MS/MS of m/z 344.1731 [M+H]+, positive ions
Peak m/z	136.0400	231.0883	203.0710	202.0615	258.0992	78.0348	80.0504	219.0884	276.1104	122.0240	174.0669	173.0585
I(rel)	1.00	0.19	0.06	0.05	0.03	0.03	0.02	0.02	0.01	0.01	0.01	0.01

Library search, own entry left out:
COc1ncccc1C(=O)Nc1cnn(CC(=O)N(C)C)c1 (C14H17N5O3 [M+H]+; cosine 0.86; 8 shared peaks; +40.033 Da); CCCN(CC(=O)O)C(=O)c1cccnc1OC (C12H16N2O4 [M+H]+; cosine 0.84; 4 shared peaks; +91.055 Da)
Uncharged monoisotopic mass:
343.1644
Candidate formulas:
C9H23ClFN9O2 (+3.2 ppm), C17H21N5O3 (+4.0 ppm), C12H27FN3O5P (-4.1 ppm), C14H22F5N3O (-7.2 ppm), C16H25NO7 (+7.9 ppm); 42 CHNOPSFCl formulas within 10 ppm
Molecular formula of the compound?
C17H21N5O3
Fragmentation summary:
258.0992 C12H12N5O2+, 231.0883 C11H11N4O2+, 202.0615 C10H8N3O2+, 136.0400 C7H6NO2+
Rings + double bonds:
10
Molecular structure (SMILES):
COc1ncccc1C(=O)Nc1cnn(CC(=O)NC2CCCC2)c1
Which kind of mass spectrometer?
Bruker timsTOF Pro 2
Energy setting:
40 eV
